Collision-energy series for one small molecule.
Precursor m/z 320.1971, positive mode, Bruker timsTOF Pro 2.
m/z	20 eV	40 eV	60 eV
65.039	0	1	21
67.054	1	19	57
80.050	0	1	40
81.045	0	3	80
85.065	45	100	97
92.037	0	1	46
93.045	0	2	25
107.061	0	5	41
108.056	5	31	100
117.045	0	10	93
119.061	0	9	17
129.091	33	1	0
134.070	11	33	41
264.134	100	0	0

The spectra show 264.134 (C13H18N3O3+) as the strongest signal at low energy, with 108.056 (C5H6N3+) taking its place at high energy.
Ionization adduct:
[M+H]+
What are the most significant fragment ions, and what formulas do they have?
264.134 C13H18N3O3+, 134.070 C7H8N3+, 129.091 C7H13O2+, 108.056 C5H6N3+, 93.045 C5H5N2+, 92.037 C5H4N2+, 85.065 C5H9O+, 80.050 C5H6N+
Elemental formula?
C17H25N3O3
Structural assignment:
CC(OCC1CCCO1)C(=O)Nc1cc(C#N)cn1C(C)(C)C
